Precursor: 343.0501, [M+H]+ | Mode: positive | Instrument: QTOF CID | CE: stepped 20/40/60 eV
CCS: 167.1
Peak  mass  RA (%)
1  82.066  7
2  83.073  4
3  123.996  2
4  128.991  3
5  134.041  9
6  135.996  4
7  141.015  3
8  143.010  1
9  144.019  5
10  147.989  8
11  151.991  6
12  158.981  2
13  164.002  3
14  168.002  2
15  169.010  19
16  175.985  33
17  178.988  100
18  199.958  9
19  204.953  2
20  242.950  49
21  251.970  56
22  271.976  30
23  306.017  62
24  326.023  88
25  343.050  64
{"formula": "C12H14ClF3N2O2S", "rdbe": "5", "smiles": "NC1CCN(S(=O)(=O)c2c(Cl)cccc2C(F)(F)F)CC1"}
